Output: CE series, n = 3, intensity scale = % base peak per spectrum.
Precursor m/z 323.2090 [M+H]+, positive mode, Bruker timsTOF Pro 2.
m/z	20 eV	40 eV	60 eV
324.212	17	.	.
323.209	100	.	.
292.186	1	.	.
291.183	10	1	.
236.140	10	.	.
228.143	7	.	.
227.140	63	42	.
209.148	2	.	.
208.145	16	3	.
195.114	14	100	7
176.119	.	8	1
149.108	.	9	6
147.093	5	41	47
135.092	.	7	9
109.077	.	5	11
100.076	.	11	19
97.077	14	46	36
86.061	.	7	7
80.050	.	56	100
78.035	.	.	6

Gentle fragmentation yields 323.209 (C16H27N4O3+) as the main ion, while stronger fragmentation makes 80.050 (C5H6N+) the main ion.
Which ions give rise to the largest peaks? 291.183 C15H23N4O2+, 227.140 C11H19N2O3+, 208.145 C11H18N3O+, 195.114 C10H15N2O2+, 147.093 C9H11N2+, 109.077 C6H9N2+, 100.076 C5H10NO+, 97.077 C5H9N2+
Identify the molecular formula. C16H26N4O3
Give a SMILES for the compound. COC1CC(c2nc(C)c(C)[nH]2)N(CC(=O)N2CCOCC2)C1
